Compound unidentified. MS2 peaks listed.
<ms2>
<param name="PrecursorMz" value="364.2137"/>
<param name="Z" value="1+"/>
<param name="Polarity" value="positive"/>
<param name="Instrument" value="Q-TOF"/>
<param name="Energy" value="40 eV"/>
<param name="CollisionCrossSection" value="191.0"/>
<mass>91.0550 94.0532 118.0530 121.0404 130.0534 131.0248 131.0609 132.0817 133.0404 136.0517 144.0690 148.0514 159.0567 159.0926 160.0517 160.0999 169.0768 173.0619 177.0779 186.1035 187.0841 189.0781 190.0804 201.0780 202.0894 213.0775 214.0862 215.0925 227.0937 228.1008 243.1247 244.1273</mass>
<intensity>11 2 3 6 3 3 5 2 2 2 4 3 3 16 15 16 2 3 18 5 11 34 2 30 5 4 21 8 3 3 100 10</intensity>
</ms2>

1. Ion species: [M+H]+
2. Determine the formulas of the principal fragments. 243.1247 C13H15N4O+, 214.0862 C11H10N4O+, 201.0780 C10H9N4O+, 189.0781 C9H9N4O+, 177.0779 C8H9N4O+
3. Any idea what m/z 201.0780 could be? C10H9N4O+
4. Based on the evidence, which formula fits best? C21H25N5O
5. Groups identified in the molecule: tertiary amine; benzene ring; pyridine
6. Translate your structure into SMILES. Cc1noc(-c2cccnc2NCC(C2CC2)N(C)Cc2ccccc2)n1
